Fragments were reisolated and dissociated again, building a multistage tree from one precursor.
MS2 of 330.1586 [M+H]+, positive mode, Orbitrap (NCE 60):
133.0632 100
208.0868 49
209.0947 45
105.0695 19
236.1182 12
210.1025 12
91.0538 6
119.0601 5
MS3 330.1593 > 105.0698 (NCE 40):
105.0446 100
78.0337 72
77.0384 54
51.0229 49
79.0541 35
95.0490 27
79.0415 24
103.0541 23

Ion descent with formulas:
C21H20N3O+ -(C13H11N3O)-> C8H9+
- What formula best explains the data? C21H19N3O
- SMILES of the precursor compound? c1ccc(Nc2nc3ccccc3n2CCOc2ccccc2)cc1
- Exam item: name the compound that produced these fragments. N-[1-(2-phenoxyethyl)-1H-benzimidazol-2-yl]-N-phenylamine
